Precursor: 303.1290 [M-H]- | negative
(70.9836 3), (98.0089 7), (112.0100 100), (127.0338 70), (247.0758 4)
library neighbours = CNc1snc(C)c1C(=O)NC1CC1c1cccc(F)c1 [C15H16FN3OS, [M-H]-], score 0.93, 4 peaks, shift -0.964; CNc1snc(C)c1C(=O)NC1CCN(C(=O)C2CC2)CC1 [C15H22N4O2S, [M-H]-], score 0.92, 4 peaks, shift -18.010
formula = C15H20N4OS
groups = amide; aniline nitrogen; benzene ring
smiles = CNc1snc(C)c1C(=O)NCc1cccc(N(C)C)c1
instrument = Bruker timsTOF Pro 2
collision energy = 40 eV
ccs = 175.1
